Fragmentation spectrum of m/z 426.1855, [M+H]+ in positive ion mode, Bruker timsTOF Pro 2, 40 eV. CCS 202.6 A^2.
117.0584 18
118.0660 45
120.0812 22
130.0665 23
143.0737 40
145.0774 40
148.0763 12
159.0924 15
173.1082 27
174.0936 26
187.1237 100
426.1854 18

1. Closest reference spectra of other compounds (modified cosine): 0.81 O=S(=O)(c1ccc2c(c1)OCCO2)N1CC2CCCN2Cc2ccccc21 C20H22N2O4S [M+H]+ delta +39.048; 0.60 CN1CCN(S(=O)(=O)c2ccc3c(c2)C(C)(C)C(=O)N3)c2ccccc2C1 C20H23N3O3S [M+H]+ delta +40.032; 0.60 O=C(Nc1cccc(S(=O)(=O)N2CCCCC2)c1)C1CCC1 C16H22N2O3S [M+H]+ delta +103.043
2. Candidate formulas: C15H26ClF6N5 (+0.3 ppm), C23H27N3O3S (+2.1 ppm), C17H30Cl2FN5O2 (+5.1 ppm), C20H31N3O3S2 (-5.8 ppm); 135 CHNOPSFCl formulas within 10 ppm
3. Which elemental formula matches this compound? C23H27N3O3S
4. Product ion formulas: 187.1237 C12H15N2+; 173.1082 C11H13N2+; 145.0774 C9H9N2+; 143.0737 C10H9N+; 130.0665 C9H8N+; 120.0812 C8H10N+; 118.0660 C8H8N+; 117.0584 C8H7N+
5. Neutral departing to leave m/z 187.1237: C11H13NO3S
6. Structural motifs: amide, tertiary amine, aniline nitrogen, sulfonamide, benzene ring, pyrrolidine
7. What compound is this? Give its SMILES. CC(=O)N1c2ccc(S(=O)(=O)N3CC4CCCN4Cc4ccccc43)cc2CC1C
